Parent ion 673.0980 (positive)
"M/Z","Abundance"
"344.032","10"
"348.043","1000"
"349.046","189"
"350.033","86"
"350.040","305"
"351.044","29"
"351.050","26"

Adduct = [2M+Na]+
Neutral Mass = 325.0539
Formula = C15H16ClNO3S
Precursor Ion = C30H32Cl2N2NaO6S2+
Fragments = 348.043 C15H16ClNNaO3S+
Instrument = Bruker timsTOF Pro 2
Collision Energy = 40 eV
Ccs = 246.0
